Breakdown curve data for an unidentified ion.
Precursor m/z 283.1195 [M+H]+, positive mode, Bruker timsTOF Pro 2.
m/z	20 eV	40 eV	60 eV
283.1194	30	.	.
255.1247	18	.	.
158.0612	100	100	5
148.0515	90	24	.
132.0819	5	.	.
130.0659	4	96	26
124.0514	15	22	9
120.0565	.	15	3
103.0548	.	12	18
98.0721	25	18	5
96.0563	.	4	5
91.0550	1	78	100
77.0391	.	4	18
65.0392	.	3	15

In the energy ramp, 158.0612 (C10H8NO+) starts as the base peak and 91.0550 (C7H7+) ends as it.
Question: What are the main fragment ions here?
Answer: 255.1247 C14H15N4O+; 158.0612 C10H8NO+; 130.0659 C9H8N+; 124.0514 C5H6N3O+; 98.0721 C4H8N3+; 91.0550 C7H7+; 77.0391 C6H5+
Question: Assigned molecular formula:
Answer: C15H14N4O2
Question: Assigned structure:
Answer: c1(-c2cc(C(=O)Nc3cc(C)n[nH]3)on2)ccc(C)cc1
